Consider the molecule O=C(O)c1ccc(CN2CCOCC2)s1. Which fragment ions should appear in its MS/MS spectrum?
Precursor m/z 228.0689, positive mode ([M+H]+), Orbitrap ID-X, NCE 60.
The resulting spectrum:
[44.9795, 12]  [53.0387, 21]  [68.9795, 5]  [85.0109, 27]  [97.0109, 58]  [113.0060, 100]  [141.0011, 64]
